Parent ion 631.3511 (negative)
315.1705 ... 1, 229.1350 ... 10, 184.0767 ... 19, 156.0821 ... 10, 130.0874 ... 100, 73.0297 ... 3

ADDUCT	[2M-H]-
NEUTRAL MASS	316.1787
FORMULA	C18H24N2O3
SMILES	CCc1cccc2c(CC(=O)N(CC)CC(C)C(=O)O)c[nH]c12
INSTRUMENT	Bruker timsTOF Pro 2
COLLISION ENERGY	60 eV
CCS	242.7
